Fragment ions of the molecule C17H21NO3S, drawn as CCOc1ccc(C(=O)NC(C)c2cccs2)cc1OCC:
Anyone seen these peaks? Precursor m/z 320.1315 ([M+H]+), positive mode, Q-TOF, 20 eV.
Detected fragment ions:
111.027 1.00 C6H7S+ / 113.022 0.05
139.076 0.08 C8H11O2+ / 167.108 0.10 C10H15O2+
193.087 0.26 C11H13O3+ / 210.113 0.47 C11H16NO3+
CCS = 179.9
